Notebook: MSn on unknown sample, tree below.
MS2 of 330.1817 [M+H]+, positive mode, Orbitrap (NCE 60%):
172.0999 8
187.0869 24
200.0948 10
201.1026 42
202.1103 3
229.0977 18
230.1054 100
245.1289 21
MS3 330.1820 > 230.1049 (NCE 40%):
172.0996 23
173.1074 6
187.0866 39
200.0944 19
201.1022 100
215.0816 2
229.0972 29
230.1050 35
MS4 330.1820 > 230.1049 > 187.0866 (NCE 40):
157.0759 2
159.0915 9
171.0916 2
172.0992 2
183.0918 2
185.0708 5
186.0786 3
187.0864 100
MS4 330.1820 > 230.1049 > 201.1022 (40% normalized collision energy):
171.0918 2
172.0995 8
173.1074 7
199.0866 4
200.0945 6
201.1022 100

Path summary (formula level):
C18H24N3O3+ -(C5H10NO)-> C13H14N2O2+ -(C2H3O)-> C11H11N2O+
C18H24N3O3+ -(C5H10NO)-> C13H14N2O2+ -(CHO)-> C12H13N2O+
1. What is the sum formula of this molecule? C18H23N3O3
2. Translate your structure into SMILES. COc1cc(OC)c2nc(C)c3c(c2c1)CN(C(=O)NC(C)C)C3
